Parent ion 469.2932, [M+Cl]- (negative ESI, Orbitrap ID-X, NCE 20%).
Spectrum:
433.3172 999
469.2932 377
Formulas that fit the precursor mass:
C22H41F3N4O (+1.3 ppm), C20H38N10O (+1.8 ppm), C24H42N4O3 (-4.4 ppm), C27H46O2S (+4.5 ppm); 16 CHNOPSFCl formulas within 5 ppm
What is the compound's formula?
C24H42N4O3
Can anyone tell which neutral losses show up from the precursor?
ClH (hydrogen chloride) to 433.3172
Any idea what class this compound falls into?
Amino acids, peptides, and analogues
Compound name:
Philanthotoxin-74
Annotated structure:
CCCC(=O)NC(Cc1ccc(O)cc1)C(=O)NCCCCCCCNCCCCN
